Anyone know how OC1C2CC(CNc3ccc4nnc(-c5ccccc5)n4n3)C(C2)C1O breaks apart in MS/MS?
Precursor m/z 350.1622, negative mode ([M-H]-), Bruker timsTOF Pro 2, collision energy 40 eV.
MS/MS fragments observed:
```text
350.162 [5]
320.149 [6]
320.143 [2]
292.156 [5]
236.094 [2]
212.094 [3]
210.078 [60]
197.083 [4]
195.068 [100]
183.067 [6]
170.073 [9]
168.055 [7]
167.062 [10]
157.065 [3]
116.053 [4]
107.049 [3]
```
Collision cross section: 185.4
